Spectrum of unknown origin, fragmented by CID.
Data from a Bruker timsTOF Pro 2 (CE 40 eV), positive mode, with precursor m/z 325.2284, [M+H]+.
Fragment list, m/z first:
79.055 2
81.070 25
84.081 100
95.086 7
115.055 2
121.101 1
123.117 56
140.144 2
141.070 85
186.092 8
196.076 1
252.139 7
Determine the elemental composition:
C21H28N2O
Write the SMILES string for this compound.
N(C(=O)Cc1cccc2ccccc12)C1CC(C)(C)NC(C)(C)C1
